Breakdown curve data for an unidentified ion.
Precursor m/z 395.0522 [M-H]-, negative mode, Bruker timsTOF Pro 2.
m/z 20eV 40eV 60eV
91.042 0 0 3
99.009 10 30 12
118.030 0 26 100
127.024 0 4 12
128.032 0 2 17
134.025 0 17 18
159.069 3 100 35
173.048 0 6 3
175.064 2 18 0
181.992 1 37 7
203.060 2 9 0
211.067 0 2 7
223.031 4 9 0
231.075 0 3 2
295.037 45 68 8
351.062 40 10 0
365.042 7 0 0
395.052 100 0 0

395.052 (C17H13F2N2O5S-) dominates at low energy and 118.030 (C7H4NO-) at high energy.
Elemental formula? C17H14F2N2O5S
Predicted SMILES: C1(C(=O)O)CC(=O)N(c2ccc(S(=O)(=O)Nc3c(F)cccc3F)cc2)C1
Chemical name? 1-{4-[(2,6-difluorophenyl)sulfamoyl]phenyl}-5-oxopyrrolidine-3-carboxylic acid
